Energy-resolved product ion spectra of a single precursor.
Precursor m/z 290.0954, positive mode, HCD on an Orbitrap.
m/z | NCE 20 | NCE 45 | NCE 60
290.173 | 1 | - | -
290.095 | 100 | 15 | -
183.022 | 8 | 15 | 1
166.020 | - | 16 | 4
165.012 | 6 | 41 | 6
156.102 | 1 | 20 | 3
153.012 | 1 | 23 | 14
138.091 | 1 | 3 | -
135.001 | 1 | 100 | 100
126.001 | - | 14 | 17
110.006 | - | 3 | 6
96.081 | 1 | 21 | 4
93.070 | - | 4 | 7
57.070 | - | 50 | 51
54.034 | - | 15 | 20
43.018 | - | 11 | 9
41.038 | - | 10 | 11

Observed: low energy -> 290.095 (C14H16N3O2S+) base peak; high energy -> 135.001 (C6H3N2S+) base peak.
Adduct: [M+H]+
Formula: C14H15N3O2S
Smiles: CC(C)(C)c1cc(Cn2cnc3sccc3c2=O)no1
